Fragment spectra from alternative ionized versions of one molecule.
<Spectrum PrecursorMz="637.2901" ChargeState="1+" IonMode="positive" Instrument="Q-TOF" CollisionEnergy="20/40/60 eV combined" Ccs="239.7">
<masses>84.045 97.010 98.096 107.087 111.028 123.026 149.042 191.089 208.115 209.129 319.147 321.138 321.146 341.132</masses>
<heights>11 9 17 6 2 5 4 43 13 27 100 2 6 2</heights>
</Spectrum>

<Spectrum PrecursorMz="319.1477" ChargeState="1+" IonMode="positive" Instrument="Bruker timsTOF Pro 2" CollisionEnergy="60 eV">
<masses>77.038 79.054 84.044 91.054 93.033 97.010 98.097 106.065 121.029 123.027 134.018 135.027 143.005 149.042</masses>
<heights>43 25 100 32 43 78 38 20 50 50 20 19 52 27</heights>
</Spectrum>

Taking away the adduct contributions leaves 318.1414 from 637.2901 as [2M+H]+, 318.1404 from 319.1477 as [M+H]+.
1. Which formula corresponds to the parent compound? C17H22N2O2S
2. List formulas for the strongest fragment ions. from the [M+H]+ precursor, 123.027 C7H7S+, 121.029 C7H5O2+, 93.033 C6H5O+, 84.044 C4H6NO+, 77.038 C6H5+
3. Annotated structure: O=C1CCC(C(=O)N2CCCCCC2C=Cc2cccs2)N1
